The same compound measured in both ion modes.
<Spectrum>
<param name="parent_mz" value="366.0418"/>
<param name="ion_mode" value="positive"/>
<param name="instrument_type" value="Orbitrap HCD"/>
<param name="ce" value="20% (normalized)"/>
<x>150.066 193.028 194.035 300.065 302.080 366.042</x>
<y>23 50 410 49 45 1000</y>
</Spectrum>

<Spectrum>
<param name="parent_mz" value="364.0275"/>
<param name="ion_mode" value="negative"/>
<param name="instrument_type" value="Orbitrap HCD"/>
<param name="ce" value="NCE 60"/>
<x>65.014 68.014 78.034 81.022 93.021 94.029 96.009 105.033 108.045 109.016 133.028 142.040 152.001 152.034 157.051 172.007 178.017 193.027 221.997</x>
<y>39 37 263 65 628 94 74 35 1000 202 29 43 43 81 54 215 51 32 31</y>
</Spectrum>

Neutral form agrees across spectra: 365.0345 from 366.0418 as [M+H]+; 365.0348 from 364.0275 as [M-H]-.
What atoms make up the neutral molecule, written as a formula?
C14H12ClN5O3S
For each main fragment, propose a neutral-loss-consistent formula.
from the [M-H]- precursor, 157.051 C8H5N4-; 108.045 C6H6NO-; 94.029 C5H4NO-; 78.034 C5H4N-; 65.014 C3HN2-
Annotated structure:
COc1cncc(S(=O)(=O)Nc2ccn(-c3ncccc3Cl)n2)c1
